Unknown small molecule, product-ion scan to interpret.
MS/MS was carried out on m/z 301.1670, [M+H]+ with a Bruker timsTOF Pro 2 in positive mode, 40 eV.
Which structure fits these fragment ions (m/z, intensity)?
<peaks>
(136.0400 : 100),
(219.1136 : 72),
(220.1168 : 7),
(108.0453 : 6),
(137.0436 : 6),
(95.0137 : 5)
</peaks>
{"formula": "C16H20N4O2", "groups": "amide, methoxy, pyridine, pyrrolidine, imidazole", "name": "2-methoxy-5-{2-[(2-methyl-1H-imidazol-1-yl)methyl]pyrrolidine-1-carbonyl}pyridine", "smiles": "COc1ccc(C(=O)N2CCCC2Cn2ccnc2C)cn1"}
